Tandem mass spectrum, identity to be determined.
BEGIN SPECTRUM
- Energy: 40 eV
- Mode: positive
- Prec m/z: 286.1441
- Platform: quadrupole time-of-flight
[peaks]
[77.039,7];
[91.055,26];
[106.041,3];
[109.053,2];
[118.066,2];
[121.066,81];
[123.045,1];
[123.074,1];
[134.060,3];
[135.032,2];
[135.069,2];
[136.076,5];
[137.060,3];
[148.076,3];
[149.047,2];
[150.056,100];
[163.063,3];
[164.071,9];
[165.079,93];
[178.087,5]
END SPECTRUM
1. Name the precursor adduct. [M+H]+
2. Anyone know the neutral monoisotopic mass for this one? 285.1365
3. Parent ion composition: C17H20NO3+
4. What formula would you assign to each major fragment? 165.079 C9H11NO2+; 150.056 C8H8NO2+; 121.066 C8H9O+
5. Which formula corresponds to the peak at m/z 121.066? C8H9O+
6. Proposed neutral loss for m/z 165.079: C8H9O
7. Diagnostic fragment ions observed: 91.055 = benzyl/tropylium; 77.039 = phenyl
8. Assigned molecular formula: C17H19NO3
9. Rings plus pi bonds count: 9
10. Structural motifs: methoxy; aniline nitrogen; benzene ring
11. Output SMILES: COc1cccc(CN2CCOc3ccc(OC)cc32)c1
12. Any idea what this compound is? 6-methoxy-4-[(3-methoxyphenyl)methyl]-3,4-dihydro-2H-1,4-benzoxazine
